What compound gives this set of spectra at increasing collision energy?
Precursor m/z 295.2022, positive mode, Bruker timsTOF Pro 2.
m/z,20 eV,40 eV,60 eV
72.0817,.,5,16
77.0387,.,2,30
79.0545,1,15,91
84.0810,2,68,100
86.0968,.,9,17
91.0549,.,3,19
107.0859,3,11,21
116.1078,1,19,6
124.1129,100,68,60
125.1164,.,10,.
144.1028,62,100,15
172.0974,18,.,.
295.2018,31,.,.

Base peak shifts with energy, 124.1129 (C8H14N+) first, then 84.0810 (C5H10N+) at the top of the ramp.
Adduct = [M+H]+
Formula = C16H26N2O3
Smiles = COCC(=O)NC(C(=O)N1CC2C3CCC(C3)C21)C(C)C
Name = N-[(2S)-1-{3-azatricyclo[4.2.1.0,2,5]nonan-3-yl}-3-methyl-1-oxobutan-2-yl]-2-methoxyacetamide
